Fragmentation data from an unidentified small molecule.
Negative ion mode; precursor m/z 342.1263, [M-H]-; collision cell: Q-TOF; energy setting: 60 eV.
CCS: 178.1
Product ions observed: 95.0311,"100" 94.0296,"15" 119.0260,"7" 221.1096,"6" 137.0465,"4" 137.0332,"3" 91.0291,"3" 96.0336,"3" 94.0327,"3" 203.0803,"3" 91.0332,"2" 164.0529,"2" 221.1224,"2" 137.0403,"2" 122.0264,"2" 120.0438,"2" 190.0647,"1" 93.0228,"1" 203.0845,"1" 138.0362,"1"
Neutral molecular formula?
C18H18FN3O3
What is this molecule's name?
4-fluoro-N-[1-(2-hydroxypyridine-3-carbonyl)piperidin-4-yl]benzamide
Translate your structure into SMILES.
O=C(NC1CCN(C(=O)c2cccnc2O)CC1)c1ccc(F)cc1
